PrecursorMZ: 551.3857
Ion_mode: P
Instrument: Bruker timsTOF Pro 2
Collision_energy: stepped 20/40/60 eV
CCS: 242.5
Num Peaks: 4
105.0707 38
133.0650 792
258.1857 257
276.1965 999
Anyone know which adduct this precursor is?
[2M+H]+
Determine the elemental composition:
C17H25NO2
Detected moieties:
amide, alcohol, benzene ring, piperidine
Candidate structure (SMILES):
CCCC1(O)CCN(C(=O)c2c(C)cccc2C)CC1
